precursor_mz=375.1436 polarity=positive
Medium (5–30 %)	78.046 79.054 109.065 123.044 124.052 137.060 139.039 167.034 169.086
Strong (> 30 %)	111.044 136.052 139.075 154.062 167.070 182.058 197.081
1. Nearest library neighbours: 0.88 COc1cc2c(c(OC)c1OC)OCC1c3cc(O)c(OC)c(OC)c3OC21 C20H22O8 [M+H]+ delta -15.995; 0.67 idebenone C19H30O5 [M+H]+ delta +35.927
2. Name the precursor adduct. [M+H]+
3. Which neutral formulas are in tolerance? C20H22O7 (-0.6 ppm), C19H20F2N4S (-3.6 ppm), C17H23FO8 (-3.7 ppm), C17H22N6S2 (+4.2 ppm), C12H20FN8O3P (-4.5 ppm); 54 CHNOPSFCl formulas within 5 ppm
4. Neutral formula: C20H22O7
5. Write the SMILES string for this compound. COc1cc2c(cc1OC)C1Oc3c(cc(OC)c(OC)c3OC)C1CO2
6. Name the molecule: 2,3,8,9,10-pentamethoxy-6a,11a-dihydro-6H-[1]benzofuro[3,2-c]chromene
7. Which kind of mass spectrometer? Orbitrap ID-X
8. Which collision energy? NCE 60%
